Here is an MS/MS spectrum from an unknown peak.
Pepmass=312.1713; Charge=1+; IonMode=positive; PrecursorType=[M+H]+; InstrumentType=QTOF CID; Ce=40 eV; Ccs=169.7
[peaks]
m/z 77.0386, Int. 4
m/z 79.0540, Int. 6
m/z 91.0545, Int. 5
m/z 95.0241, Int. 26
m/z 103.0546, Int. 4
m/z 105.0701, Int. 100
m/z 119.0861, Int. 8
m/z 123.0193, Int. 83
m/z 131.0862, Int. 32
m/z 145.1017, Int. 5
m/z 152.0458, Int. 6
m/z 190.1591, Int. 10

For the [M+H]+ case the neutral comes to 312.1713 - 1.0073 = 311.1640 Da.
Candidates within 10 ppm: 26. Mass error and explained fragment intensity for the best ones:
C15H22FN3O3 -1.6 ppm, 100%
C18H21N3O2 +2.1 ppm, 100%
C13H22ClN7 +4.8 ppm, 60%
C11H18FN9O +7.0 ppm, 69%
C15H25N3O2S -8.8 ppm, 100%
Parsimony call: C18H21N3O2 (+2.1 ppm, RDBE 10) beats C15H22FN3O3, which covers the fragments equally but needs more heteroatom kinds.
Product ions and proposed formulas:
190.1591 C13H20N+, loss of C5H2N2O2
152.0458 C6H6N3O2+, loss of C12H16
131.0862 C10H11+, loss of C8H11N3O2
123.0193 C5H3N2O2+, loss of C13H19N
119.0861 C9H11+, loss of C9H11N3O2
105.0701 C8H9+, loss of C10H13N3O2
95.0241 C4H3N2O+, loss of C14H19NO
91.0545 C7H7+, loss of C11H15N3O2; benzyl/tropylium
79.0540 C6H7+, loss of C12H15N3O2
Possible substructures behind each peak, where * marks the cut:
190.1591 *N1CCCC(Cc2ccc(C)cc2)C1
123.0193 *C(=O)c1ccc(=O)[nH]n1
119.0861 *C(*)Cc1ccc(C)cc1
105.0701 *Cc1ccc(C)cc1
Match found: C18H21N3O2 / Cc1ccc(CC2CCCN(C(=O)c3ccc(=O)[nH]n3)C2)cc1
